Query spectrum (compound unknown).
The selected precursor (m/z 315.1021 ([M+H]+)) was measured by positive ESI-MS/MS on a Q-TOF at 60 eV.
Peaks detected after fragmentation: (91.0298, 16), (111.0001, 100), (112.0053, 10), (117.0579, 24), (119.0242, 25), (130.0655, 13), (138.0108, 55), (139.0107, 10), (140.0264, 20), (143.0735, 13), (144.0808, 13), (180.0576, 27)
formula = C16H15ClN4O
smiles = N#Cc1c[nH]c(C(=O)NC2CCN(c3cccc(Cl)c3)C2)c1
name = N-[1-(3-chlorophenyl)pyrrolidin-3-yl]-4-cyano-1H-pyrrole-2-carboxamide
